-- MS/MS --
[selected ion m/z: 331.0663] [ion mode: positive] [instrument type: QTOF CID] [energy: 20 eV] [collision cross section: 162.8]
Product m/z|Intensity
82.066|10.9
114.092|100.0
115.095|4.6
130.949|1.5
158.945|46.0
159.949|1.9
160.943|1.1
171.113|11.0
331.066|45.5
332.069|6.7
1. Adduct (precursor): [M+H]+
2. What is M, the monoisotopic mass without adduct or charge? 330.0579
3. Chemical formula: C13H19BrN2O3
4. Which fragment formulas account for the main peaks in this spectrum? 171.113 C8H15N2O2+, 158.945 C5H4BrO+, 114.092 C6H12NO+, 82.066 C5H8N+
5. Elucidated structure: COC1CC(C(=O)N(C)Cc2ccc(Br)o2)N(C)C1
6. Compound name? (2S,4S)-N-[(5-bromofuran-2-yl)methyl]-4-methoxy-N,1-dimethylpyrrolidine-2-carboxamide
